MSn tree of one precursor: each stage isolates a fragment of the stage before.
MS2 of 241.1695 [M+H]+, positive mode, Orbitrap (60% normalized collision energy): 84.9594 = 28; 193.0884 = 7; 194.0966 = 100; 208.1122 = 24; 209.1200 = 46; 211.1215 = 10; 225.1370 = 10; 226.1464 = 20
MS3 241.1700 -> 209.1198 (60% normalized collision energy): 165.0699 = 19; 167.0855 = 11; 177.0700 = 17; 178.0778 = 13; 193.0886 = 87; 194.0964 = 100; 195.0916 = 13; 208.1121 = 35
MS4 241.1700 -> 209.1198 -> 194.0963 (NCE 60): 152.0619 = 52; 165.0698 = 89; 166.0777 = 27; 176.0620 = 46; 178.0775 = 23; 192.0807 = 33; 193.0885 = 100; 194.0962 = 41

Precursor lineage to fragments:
C16H21N2+ -(CH6N)-> C15H15N+ -(CH3)-> C14H12N+
Which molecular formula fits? C16H20N2
Chemotaxonomic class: Biphenyls and derivatives
Name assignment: 3,3',5,5'-Tetramethylbenzidine
Propose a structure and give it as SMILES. Cc1cc(-c2cc(C)c(N)c(C)c2)cc(C)c1N
